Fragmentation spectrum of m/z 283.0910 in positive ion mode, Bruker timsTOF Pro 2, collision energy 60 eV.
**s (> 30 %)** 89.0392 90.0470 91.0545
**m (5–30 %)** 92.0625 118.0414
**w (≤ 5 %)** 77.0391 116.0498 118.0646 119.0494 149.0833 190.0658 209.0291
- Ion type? [M+H]+
- Which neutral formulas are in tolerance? C16H14N2OS (+3.7 ppm), C10H14ClF3N4 (-7.7 ppm), C9H15FN2O7 (-9.2 ppm); 36 CHNOPSFCl formulas within 10 ppm
- Deduce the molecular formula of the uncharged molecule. C16H14N2OS
- Main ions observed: 91.0545 C7H7+, 90.0470 C7H6+, 89.0392 C7H5+
- Structure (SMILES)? CNC(=O)c1cccc(CSc2cccc(C#N)c2)c1
- Identify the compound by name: 3-{[(3-cyanophenyl)sulfanyl]methyl}-N-methylbenzamide
